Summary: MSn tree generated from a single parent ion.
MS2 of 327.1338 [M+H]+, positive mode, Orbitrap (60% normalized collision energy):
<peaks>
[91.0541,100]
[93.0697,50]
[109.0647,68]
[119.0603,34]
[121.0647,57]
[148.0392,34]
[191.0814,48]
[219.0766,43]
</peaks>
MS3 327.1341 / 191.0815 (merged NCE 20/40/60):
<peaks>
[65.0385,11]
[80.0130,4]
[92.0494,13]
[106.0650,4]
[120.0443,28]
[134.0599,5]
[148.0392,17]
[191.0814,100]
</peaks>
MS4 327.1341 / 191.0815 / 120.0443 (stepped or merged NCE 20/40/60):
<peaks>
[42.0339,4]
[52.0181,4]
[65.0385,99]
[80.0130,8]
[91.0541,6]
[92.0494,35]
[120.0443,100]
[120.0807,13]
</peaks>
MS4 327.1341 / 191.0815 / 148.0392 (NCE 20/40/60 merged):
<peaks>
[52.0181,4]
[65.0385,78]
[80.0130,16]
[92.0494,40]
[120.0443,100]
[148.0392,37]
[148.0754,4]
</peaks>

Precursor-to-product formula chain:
C18H19N2O4+, minus C8H8O2 gives C10H11N2O2+, minus C3H5NO gives C7H6NO+
C18H19N2O4+, minus C8H8O2 gives C10H11N2O2+, minus C2H5N gives C8H6NO2+
Composition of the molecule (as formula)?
C18H18N2O4
Structure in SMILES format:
Cc1cccc(OCC(=O)Nc2ccc3c(c2)C(=O)NCCO3)c1
